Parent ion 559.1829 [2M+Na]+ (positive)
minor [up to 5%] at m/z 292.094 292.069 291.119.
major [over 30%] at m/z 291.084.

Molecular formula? C14H12N4O2
MS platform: Bruker timsTOF Pro 2
CE: 20 eV
CCS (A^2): 262.6
